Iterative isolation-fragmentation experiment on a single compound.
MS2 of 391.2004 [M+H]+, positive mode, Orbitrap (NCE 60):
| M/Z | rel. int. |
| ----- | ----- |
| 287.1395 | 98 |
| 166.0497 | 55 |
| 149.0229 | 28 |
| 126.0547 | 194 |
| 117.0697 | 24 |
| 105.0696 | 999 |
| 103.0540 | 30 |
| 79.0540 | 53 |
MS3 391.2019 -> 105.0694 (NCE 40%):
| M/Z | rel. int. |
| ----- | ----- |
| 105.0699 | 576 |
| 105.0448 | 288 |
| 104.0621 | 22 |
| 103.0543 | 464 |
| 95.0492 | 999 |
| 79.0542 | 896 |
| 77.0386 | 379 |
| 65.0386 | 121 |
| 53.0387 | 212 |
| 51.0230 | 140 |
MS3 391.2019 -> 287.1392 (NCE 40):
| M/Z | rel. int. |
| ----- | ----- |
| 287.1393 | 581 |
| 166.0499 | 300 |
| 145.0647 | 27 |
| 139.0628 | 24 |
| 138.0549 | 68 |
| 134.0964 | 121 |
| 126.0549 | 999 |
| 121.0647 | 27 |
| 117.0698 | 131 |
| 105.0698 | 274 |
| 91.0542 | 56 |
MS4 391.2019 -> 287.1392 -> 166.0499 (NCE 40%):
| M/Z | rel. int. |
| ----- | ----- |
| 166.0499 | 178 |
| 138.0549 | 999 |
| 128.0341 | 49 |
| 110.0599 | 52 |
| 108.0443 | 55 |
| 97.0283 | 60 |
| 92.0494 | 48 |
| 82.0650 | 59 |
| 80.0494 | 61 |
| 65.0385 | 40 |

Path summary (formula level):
C24H27N2O3+ -(C16H18N2O3)-> C8H9+
C24H27N2O3+ -(C8H8)-> C16H19N2O3+ -(C8H11N)-> C8H8NO3+
formula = C24H26N2O3
smiles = O=c1cc(C)n(CC(=O)NCCc2ccccc2)cc1OCc1ccc(C)cc1
